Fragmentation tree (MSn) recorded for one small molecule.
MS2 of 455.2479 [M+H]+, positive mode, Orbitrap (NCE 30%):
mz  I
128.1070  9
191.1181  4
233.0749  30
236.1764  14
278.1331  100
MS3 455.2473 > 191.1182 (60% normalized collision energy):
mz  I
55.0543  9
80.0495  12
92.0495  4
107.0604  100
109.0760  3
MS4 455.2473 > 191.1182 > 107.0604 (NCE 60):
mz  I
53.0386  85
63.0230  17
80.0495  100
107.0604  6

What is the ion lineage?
C25H35N4O2S+ -(C14H20N2OS)-> C11H15N2O+ -(C5H8O)-> C6H7N2+
Formula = C25H34N4O2S
Smiles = CN(C)CCCCC(=O)Nc1ccc(NC(=S)NC(=O)c2ccc(C(C)(C)C)cc2)cc1
Name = Tenovin-6
